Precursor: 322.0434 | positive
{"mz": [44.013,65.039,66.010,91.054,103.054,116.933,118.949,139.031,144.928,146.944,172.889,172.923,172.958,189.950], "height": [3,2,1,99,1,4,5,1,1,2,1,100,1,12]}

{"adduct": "[M+H]+", "formula": "C15H16BrNO2", "diagnostic_ions": "91.054 = benzyl/tropylium", "smiles": "CC(CCc1ccccc1)NC(=O)c1ccc(Br)o1", "name": "5-bromo-N-(4-phenylbutan-2-yl)furan-2-carboxamide", "instrument": "Orbitrap ID-X", "collision_energy": "NCE 60%"}
